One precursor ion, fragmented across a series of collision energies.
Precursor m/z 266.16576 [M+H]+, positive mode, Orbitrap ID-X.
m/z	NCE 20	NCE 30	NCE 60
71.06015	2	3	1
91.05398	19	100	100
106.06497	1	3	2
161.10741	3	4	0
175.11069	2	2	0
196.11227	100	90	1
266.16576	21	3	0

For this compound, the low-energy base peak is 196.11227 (C14H14N+) and the high-energy base peak is 91.05398 (C7H7+).
Which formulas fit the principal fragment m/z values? 196.11227 C14H14N+; 91.05398 C7H7+. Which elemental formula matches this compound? C17H19N3. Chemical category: Phenylmethylamines. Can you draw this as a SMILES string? c1ccc(CN(CC2=NCCN2)c2ccccc2)cc1. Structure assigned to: antazoline.
